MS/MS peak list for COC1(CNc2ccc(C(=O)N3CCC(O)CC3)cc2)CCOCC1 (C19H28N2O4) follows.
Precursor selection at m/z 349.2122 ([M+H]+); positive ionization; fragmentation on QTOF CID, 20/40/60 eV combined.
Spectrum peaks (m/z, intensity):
(349.2133 1.00)
(216.1024 0.60)
(248.1288 0.56)
(97.0655 0.14)
(186.0920 0.12)
(120.0450 0.08)
(188.0713 0.06)
(157.0891 0.05)
(105.0580 0.05)
(317.1871 0.04)
(84.0816 0.04)
(128.0701 0.03)
(92.0503 0.02)
(143.0734 0.02)
(79.0550 0.02)
(67.0553 0.02)
